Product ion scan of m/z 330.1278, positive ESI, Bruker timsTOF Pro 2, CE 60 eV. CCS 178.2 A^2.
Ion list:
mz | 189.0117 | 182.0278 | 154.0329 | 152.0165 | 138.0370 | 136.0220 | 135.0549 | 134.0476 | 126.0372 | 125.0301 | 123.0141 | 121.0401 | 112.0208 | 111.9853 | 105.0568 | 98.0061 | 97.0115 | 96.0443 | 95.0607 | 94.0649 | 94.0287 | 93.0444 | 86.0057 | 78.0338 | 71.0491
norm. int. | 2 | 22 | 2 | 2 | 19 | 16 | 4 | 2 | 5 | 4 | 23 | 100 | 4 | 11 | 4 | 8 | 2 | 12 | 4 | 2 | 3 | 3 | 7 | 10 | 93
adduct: [M+H]+
precursor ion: C17H20N3O2S+
formula: C17H19N3O2S
smiles: O=C(c1csc(C2CCCO2)n1)N(CC1CC1)c1cccnc1
